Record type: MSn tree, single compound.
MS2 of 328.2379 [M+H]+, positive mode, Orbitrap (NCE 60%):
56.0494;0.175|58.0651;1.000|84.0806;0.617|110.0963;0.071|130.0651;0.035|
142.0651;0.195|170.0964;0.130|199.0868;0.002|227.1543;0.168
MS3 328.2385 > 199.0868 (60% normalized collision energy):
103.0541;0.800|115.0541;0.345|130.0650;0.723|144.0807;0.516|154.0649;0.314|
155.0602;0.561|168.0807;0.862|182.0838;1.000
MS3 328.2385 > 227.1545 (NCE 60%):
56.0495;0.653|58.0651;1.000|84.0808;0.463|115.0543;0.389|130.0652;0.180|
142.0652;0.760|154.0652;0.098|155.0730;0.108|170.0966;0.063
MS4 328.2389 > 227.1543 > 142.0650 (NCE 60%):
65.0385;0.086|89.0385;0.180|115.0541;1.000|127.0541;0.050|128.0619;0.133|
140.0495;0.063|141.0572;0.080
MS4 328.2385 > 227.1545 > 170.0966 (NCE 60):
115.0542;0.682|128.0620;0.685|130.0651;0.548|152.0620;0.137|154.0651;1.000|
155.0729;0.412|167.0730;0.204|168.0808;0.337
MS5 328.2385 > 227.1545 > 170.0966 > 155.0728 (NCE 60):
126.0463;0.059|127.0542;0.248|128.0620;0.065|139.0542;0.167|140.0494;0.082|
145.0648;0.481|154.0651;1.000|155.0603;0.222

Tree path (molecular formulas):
C20H30N3O+ -(C5H11NO)-> C15H19N2+ -(C5H11N)-> C10H8N+
C20H30N3O+ -(C5H11NO)-> C15H19N2+ -(C3H7N)-> C12H12N+ -(CH3)-> C11H9N+
Formula:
C20H29N3O
Structure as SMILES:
C1CN(C(C)C(=O)NC(C)CC)CCC1c1c[nH]c2ccccc12
